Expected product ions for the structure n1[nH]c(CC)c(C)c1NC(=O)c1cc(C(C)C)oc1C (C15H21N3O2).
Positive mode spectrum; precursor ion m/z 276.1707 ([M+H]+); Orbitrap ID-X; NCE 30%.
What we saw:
moz = [43.0178,83.0491,107.0856,109.0755,125.0961,126.0547,140.1070,151.0754,152.0819,166.0863,168.1019,170.1180,171.1255,217.1338,258.1603,276.1711];
h = [0.031,0.134,0.083,0.025,0.206,0.042,1.000,0.316,0.404,0.038,0.025,0.031,0.031,0.126,0.373,0.249];
